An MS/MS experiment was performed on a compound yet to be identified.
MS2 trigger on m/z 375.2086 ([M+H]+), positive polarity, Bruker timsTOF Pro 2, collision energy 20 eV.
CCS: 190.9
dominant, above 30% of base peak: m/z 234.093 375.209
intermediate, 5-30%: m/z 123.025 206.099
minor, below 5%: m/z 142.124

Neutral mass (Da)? 374.2006
Parent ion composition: C21H28FN2O3+
Fragment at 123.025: C7H4FO+
Loss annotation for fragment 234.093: C8H15NO
What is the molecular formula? C21H27FN2O3
Can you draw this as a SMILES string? O=C(c1ccc(F)cc1)N1CCCC(C(=O)N2CCOC3CCCCC32)C1
